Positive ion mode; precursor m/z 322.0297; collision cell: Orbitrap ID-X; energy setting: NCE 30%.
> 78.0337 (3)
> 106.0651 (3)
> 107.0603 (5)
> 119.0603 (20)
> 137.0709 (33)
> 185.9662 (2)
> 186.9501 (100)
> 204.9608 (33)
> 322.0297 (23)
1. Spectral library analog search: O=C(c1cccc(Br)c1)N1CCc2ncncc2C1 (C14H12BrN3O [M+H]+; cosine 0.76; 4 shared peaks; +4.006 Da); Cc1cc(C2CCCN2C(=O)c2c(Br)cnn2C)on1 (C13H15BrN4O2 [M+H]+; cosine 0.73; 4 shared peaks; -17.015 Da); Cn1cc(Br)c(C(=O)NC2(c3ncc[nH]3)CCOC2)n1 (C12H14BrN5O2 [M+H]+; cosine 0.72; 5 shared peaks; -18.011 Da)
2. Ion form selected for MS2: [M+H]+
3. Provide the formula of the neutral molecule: C12H12BrN5O
4. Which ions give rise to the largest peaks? 186.9501 C5H4BrN2O+; 119.0603 C7H7N2+; 107.0603 C6H7N2+
5. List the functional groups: amide; pyridine; pyrazole; aryl bromide
6. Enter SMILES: CC(=NNC(=O)c1nn(C)cc1Br)c1ccncc1
7. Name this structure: 4-bromo-1-methyl-N'-[1-(4-pyridinyl)ethylidene]-1H-pyrazole-3-carbohydrazide
